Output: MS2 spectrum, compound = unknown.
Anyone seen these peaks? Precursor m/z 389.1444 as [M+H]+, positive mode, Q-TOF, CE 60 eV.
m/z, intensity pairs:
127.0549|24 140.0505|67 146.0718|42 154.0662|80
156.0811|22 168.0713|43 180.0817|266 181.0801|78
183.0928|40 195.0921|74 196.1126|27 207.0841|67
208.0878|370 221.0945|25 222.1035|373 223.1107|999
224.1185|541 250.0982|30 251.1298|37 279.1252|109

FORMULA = C22H20N4OS
SMILES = Cc1nn(C)c2nc(-c3ccccc3)cc(C(=O)N3CCc4sccc4C3)c12
